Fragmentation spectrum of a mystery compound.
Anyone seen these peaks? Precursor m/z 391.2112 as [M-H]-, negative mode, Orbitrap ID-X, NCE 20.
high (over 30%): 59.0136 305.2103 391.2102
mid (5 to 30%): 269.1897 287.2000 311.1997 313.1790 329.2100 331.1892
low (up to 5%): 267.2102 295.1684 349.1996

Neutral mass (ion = [M-H]-): 391.2112 + 1.0073 = 392.2185 Da.
Neutral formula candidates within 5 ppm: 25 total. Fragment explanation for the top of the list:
C13H31F3N6O2S +0.9 ppm, 93%
C17H33ClN4O4 -1.4 ppm, 94%
C22H32O6 -3.6 ppm, 99%
Given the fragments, C22H32O6 is the most plausible formula (-3.6 ppm; RDBE 7).
Major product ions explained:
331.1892 C20H27O4-, loss of acetic acid (C2H4O2)
311.1997 C21H27O2-, loss of CH4O4
305.2103 C19H29O3-, loss of C3H2O3
287.2000 C19H27O2-, loss of C3H4O4
59.0136 C2H3O2-, loss of C20H28O4; acetate or sugar cross-ring ion
Substructures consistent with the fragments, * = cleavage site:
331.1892 *CC(=CC(=O)O)CCC1C(C=O)=CC(O)C2C(C)(C)CCCC12C
287.2000 *C=C(C*)CCC1C(C=O)=CC(O)C2C(C)(C)CCCC12C
59.0136 *OC(C)=O
What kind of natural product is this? Terpenoids / Diterpenoids / Labdane diterpenoids
Which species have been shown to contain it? Acritopappus confertus
It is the C22H32O6 compound drawn as CC(=O)OCC(=CC(=O)O)CCC1C(C=O)=CC(O)C2C(C)(C)CCCC12C.
